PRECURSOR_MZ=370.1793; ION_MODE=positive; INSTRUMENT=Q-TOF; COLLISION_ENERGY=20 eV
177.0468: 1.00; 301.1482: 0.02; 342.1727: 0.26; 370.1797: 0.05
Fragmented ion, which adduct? [M+H]+. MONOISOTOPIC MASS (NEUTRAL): 369.1713. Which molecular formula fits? C18H20FN7O. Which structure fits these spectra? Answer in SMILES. Cc1nnnn1-c1ccc(C(=O)N2CCC(Cc3ncc[nH]3)CC2)c(F)c1.
